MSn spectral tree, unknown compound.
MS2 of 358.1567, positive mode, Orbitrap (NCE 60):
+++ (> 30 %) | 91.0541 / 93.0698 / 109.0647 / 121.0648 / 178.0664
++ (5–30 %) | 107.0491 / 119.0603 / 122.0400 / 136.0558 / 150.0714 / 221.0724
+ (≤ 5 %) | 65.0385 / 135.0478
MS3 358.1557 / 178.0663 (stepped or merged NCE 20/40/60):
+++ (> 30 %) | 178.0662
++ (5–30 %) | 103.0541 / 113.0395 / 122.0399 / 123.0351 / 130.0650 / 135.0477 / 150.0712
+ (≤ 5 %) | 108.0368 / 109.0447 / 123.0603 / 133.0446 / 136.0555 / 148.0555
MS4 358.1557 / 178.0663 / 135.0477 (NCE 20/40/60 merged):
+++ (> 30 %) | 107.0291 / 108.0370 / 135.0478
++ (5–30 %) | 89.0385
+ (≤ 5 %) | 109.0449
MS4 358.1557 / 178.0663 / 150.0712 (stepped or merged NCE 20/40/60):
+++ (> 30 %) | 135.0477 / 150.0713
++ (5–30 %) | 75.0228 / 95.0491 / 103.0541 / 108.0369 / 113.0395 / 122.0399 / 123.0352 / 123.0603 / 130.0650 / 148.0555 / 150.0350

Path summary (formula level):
C19H21FN3O3+, minus C9H12N2O2 gives C10H9FNO+, minus C2H3O gives C8H6FN+
C19H21FN3O3+, minus C9H12N2O2 gives C10H9FNO+, minus CO gives C9H9FN+
{"adduct": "[M+H]+", "formula": "C19H20FN3O3", "smiles": "COc1ccccc1CNC(=O)NC1CC(=O)N(c2cccc(F)c2)C1"}
